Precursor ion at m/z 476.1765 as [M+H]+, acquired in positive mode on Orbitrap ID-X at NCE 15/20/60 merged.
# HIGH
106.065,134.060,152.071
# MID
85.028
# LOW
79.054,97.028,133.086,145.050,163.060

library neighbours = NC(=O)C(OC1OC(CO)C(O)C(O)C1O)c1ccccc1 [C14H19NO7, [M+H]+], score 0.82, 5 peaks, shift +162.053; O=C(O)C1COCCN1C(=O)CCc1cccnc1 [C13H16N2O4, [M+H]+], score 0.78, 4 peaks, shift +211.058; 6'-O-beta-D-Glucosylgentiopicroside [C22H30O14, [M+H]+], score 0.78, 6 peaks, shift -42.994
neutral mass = 475.1690
formula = C20H29NO12
fragments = 152.071 C8H10NO2+, 145.050 C6H9O4+, 134.060 C8H8NO+, 106.065 C7H8N+, 85.028 C4H5O2+
rdbe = 7
class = Lipids and lipid-like molecules > Fatty Acyls > Fatty acyl glycosides
groups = amide; alcohol; glycoside; benzene ring
smiles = C1(OCC2OC(OC(C(N)=O)c3ccccc3)C(O)C(O)C2O)OC(CO)C(O)C(O)C1O
